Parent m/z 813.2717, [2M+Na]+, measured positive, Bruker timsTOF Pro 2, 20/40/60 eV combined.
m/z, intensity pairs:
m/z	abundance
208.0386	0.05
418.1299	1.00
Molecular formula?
C22H22ClN3O2
